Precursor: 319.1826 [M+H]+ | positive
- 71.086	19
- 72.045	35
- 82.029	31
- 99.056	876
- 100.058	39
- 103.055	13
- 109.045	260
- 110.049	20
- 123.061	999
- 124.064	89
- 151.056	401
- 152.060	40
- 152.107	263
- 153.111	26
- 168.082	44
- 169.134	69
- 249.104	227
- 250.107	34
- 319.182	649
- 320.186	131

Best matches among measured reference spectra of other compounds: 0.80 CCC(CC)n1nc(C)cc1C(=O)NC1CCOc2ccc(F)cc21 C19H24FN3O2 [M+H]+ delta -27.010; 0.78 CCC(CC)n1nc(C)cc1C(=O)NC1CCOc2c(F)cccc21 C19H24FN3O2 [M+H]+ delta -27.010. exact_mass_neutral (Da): 318.1744. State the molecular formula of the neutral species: C18H23FN2O2. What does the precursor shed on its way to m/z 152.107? C9H10FNO. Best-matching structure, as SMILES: CCC(CC)c1cc(CNC(=O)CCc2ccc(F)cc2)on1. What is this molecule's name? 3-(4-fluorophenyl)-N-{[3-(pentan-3-yl)-1,2-oxazol-5-yl]methyl}propanamide. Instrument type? Bruker timsTOF Pro 2. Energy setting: 20 eV. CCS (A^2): 171.0.
